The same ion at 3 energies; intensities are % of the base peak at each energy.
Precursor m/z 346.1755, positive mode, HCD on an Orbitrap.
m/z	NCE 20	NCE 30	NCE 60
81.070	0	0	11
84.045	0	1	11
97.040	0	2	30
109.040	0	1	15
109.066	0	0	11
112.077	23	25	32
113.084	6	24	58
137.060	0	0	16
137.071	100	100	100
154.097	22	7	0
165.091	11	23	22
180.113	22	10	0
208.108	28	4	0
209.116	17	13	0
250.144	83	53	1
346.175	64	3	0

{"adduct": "[M+H]+", "fragments": "250.144 C14H20NO3+, 209.116 C10H15N3O2+, 208.108 C10H14N3O2+, 180.113 C9H14N3O+, 165.091 C10H13O2+, 154.097 C7H12N3O+, 137.071 C7H9N2O+, 137.060 C8H9O2+", "formula": "C18H23N3O4", "smiles": "CCOc1ccc(OC(C)C(=O)NCCCn2ncccc2=O)cc1"}
